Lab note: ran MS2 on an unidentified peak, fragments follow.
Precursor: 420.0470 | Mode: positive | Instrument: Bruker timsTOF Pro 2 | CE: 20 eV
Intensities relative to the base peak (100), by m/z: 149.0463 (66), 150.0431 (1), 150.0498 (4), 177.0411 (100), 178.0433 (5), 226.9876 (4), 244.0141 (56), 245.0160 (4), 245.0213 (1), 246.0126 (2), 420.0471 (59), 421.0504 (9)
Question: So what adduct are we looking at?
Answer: [M+H]+
Question: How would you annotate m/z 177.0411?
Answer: C7H5N4O2+
Question: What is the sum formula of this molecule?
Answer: C17H15BrFN5O2
Question: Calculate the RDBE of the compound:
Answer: 12
Question: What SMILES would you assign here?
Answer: c1(F)cc(C2CCCN2C(=O)Cn2ncn3nccc3c2=O)ccc1Br
